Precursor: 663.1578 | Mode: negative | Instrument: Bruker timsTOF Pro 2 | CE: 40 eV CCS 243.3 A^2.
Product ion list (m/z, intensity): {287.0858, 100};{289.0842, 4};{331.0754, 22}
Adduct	[2M-H]-
Neutral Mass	332.0831
Formula	C16H16N2O4S
Fragments	287.0858 C15H15N2O2S-
Groups	carboxylic acid, amide, benzene ring, thiazole
Smiles	O=C(O)c1csc(-c2cccc(CNC(=O)C3CCCO3)c2)n1
